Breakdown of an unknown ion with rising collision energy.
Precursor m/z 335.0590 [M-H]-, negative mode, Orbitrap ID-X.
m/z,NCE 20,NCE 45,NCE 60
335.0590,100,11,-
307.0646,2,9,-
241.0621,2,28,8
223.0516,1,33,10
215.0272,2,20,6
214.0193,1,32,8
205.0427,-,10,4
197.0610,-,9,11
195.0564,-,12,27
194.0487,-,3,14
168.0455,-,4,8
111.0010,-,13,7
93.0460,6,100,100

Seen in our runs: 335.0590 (C19H12ClN2O2-) tops the low-energy scan, 93.0460 (C5H5N2-) tops the high-energy scan.
What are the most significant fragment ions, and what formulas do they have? 223.0516 C13H7N2O2-, 215.0272 C13H8ClO-, 214.0193 C13H7ClO-, 195.0564 C12H7N2O-, 111.0010 C6H4Cl-, 93.0460 C5H5N2-. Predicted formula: C19H13ClN2O2. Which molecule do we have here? 2-(4-chlorobenzoyl)-N-(pyridin-4-yl)benzamide. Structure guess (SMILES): c1cccc(C(=O)Nc2ccncc2)c1C(=O)c1ccc(Cl)cc1.
